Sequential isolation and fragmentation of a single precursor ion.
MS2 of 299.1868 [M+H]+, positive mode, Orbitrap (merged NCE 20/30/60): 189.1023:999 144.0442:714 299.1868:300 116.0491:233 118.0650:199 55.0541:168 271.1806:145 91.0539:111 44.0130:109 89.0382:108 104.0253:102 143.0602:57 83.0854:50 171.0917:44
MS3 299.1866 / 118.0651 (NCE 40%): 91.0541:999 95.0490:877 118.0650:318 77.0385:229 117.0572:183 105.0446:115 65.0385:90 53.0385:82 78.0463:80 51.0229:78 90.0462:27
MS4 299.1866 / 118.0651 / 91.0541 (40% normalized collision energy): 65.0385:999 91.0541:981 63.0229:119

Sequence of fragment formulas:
C17H23N4O+, minus C9H15N3O gives C8H8N+, minus CHN gives C7H7+
State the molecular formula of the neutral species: C17H22N4O. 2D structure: CCN(C(=O)c1ccc(-n2ccnn2)cc1)C1CCCCC1.
